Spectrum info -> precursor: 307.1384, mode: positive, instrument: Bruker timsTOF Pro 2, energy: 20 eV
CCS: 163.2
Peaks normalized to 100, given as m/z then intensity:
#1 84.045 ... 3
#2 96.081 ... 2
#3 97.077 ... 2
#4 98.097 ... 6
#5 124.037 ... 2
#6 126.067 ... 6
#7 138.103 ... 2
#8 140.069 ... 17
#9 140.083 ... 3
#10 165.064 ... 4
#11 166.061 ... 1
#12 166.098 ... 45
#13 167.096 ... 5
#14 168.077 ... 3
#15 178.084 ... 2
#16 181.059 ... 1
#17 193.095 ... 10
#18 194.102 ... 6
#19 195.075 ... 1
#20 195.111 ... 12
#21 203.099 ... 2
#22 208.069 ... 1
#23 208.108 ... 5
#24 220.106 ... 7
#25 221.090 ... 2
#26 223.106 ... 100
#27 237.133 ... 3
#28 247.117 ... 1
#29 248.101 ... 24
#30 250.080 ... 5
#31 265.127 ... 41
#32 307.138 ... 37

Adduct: [M+H]+
Neutral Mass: 306.1304
Precursor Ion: C12H18F3N4O2+
Fragments: 265.127 C10H16F3N4O+, 223.106 C9H14F3N2O+, 166.098 C8H12N3O+
Formula: C12H17F3N4O2
Rdbe: 5
Groups: amide, tertiary amine, piperazine, trifluoromethyl
Name: (2R,6S)-2,6-dimethyl-4-(5-methyl-1,2,4-oxadiazole-3-carbonyl)-1-(2,2,2-trifluoroethyl)piperazine
Smiles: C(F)(F)(F)CN1C(C)CN(C(=O)c2noc(C)n2)CC1C
